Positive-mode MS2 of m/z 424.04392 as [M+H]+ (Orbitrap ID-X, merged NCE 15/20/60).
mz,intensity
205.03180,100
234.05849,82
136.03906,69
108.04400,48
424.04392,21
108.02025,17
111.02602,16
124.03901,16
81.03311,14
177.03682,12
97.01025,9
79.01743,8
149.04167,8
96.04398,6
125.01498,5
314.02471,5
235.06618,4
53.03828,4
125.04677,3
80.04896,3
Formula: C19H18ClNO4S2
Smiles: C(CNC(=O)c1ccc(CS(=O)(=O)Cc2ccccc2Cl)o1)c1cccs1
